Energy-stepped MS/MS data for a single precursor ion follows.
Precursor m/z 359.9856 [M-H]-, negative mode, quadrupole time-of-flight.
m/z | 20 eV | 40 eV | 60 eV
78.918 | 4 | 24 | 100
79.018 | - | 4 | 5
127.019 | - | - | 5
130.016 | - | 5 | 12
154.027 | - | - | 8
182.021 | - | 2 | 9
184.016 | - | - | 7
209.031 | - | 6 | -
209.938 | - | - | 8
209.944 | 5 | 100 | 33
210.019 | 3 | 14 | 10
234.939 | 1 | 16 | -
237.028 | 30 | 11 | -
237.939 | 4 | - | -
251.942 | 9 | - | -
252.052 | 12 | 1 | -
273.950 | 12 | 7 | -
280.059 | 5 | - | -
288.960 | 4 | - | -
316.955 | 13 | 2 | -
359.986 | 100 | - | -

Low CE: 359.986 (C12H7BrN7O2-) most intense. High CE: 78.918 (Br-) most intense.
- Give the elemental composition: C12H8BrN7O2
- Structure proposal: n1nn(C)cc1-c1noc(-c2cc(Br)cc3[nH]c(=O)[nH]c23)n1
